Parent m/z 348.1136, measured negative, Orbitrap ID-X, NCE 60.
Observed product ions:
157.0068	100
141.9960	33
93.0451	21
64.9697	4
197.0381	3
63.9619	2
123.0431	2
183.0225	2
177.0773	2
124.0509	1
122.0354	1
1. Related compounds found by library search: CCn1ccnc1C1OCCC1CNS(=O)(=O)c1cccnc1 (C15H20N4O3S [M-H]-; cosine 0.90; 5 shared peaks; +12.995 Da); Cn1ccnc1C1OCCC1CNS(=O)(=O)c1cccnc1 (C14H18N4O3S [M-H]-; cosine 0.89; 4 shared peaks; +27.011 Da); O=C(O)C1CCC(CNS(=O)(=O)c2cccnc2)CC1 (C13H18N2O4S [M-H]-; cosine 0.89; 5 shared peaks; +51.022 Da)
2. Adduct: [M-H]-
3. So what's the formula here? C15H19N5O3S
4. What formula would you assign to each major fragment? 197.0381 C8H9N2O2S-, 93.0451 C5H5N2-, 64.9697 HO2S-
5. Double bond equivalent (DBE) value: 9
6. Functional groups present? sulfonamide; pyridine; pyrrolidine
7. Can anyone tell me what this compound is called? N-[1-(3-ETHOXYPYRAZIN-2-YL)PYRROLIDIN-3-YL]PYRIDINE-3-SULFONAMIDE
8. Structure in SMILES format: c1cnc(OCC)c(N2CCC(NS(=O)(=O)c3cccnc3)C2)n1
